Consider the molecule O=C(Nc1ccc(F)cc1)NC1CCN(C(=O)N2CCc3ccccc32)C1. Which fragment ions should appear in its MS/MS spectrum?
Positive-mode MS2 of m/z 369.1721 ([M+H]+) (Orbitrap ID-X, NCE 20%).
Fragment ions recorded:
{"peak_list": [[258.1238,100,"C14H16N3O2+"],[250.0987,63,"C12H13FN3O2+"],[232.1446,9,"C13H18N3O+"],[146.0600,12,"C9H8NO+"],[139.0501,14,"C6H7N2O2+"],[113.0708,4,"C5H9N2O+"]]}
